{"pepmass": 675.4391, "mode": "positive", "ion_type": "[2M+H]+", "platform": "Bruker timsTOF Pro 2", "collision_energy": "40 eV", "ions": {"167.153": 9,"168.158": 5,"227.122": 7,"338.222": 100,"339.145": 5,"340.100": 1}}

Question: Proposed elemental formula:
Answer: C21H27N3O
Question: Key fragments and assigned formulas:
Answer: 338.222 C21H28N3O+; 167.153 C10H19N2+
Question: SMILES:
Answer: C1CCN(C(=O)c2cc3ccccc3nc2C)CCN1C1CCCC1
